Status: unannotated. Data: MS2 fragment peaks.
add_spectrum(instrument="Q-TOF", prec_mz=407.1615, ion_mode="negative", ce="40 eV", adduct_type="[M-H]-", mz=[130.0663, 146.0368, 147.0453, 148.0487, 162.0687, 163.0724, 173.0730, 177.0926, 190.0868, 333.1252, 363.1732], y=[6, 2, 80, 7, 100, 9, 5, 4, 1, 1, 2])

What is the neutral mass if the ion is [M-H]-? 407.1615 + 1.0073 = 408.1688 Da.
Within 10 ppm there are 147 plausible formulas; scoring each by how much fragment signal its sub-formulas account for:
C14H26FN6O5P +0.4 ppm, 100%
C23H24N2O5 +0.6 ppm, 100%
C16H24N8O3S -1.1 ppm, 100%
C13H22F2N8O5 +1.6 ppm, 100%
C18H25ClN6O3 +2.7 ppm, 100%
Fragment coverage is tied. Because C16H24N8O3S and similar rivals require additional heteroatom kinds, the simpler C23H24N2O5 is chosen (+0.6 ppm; RDBE 13).
Explained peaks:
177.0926 C11H13O2-, loss of C12H10N2O3
173.0730 C10H9N2O-, loss of C13H14O4
162.0687 C10H10O2-, loss of C13H13N2O3
147.0453 C9H7O2-, loss of C14H16N2O3
130.0663 C9H8N-, loss of C14H15NO5
Substructure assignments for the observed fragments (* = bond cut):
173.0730 *N(*)C(=O)c1cn(C)c2ccccc12
162.0687 *CCc1cc(OC)c(OC)cc1*
147.0453 *Cc1cc(OC)c(OC)cc1*
130.0663 *c1cn(C)c2ccccc12
Result: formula C23H24N2O5, SMILES COc1cc2c(cc1OC)C(CC(=O)O)N(C(=O)c1cn(C)c3ccccc13)CC2
